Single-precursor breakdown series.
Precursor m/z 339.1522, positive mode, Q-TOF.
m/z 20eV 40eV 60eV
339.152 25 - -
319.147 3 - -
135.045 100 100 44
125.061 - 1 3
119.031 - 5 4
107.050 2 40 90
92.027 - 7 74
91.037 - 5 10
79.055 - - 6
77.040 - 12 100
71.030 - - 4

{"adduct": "[M+H]+", "fragments": "91.037 C4H5F2+", "formula": "C17H20F2N2O3", "smiles": "COc1cccc(C(=O)N2CCN(C(=O)C3(C(F)F)CC3)CC2)c1"}
